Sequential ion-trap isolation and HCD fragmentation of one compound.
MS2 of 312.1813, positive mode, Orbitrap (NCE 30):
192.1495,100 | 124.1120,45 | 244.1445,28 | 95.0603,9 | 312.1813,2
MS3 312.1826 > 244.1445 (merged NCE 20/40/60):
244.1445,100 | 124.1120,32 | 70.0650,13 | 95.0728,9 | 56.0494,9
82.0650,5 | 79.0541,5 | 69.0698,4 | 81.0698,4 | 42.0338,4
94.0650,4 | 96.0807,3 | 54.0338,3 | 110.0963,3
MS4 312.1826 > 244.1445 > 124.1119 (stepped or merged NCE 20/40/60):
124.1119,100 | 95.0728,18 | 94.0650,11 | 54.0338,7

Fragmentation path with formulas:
C17H22N5O+ -(C3H4N2)-> C14H18N3O+ -(C6H4N2O)-> C8H14N+
Q: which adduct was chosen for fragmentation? [M+H]+. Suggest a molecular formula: C17H21N5O. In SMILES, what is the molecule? n1(CCN2CCC(COc3cc(C#N)ccn3)CC2)cccn1.
